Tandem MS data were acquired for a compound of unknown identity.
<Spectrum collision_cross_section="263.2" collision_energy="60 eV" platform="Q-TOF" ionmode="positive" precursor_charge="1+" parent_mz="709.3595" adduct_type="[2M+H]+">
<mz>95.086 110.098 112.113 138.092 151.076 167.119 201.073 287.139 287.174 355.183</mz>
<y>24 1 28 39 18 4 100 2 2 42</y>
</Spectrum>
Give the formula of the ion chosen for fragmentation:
C36H49F4N4O6+
Fragment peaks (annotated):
355.183 C18H25F2N2O3+; 201.073 C10H11F2O2+; 112.113 C7H14N+; 95.086 C7H11+
How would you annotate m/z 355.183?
C18H25F2N2O3+
Which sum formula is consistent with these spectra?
C18H24F2N2O3
Translate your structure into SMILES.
CCOc1cc(CNC(=O)N2CC3(CCCC3)C2)ccc1OC(F)F
